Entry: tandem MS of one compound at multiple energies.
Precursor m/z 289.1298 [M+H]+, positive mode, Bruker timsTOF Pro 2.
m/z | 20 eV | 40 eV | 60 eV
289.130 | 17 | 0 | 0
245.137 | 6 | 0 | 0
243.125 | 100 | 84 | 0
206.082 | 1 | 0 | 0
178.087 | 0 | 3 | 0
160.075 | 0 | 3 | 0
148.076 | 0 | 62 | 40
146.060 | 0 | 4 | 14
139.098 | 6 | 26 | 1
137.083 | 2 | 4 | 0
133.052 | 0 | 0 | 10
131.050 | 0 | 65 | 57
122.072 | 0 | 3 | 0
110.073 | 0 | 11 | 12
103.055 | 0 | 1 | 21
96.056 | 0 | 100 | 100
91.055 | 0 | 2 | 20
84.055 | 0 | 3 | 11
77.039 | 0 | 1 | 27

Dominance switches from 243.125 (C13H15N4O+) to 96.056 (C4H6N3+) across the collision energy range.
FRAGMENTS: 243.125 C13H15N4O+, 148.076 C9H10NO+, 146.060 C9H8NO+, 139.098 C6H11N4+, 131.050 C9H7O+, 110.073 C5H8N3+, 103.055 C8H7+, 96.056 C4H6N3+
FORMULA: C14H16N4O3
NAME: 4-[(3-methyl-1H-1,2,4-triazol-5-yl)methyl]-2,3,4,5-tetrahydro-1,4-benzoxazepine-5-carboxylic acid
SMILES: Cc1n[nH]c(CN2CCOc3ccccc3C2C(=O)O)n1
